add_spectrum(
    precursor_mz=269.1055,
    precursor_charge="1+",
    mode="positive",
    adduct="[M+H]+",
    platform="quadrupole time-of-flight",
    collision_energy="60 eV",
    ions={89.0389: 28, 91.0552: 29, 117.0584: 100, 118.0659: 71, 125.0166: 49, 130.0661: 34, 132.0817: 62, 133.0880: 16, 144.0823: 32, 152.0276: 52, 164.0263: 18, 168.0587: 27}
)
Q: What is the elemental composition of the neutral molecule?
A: C13H17ClN2O2
Q: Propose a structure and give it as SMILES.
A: Cc1ccc(Cl)cc1N1CCN(CC(=O)O)CC1
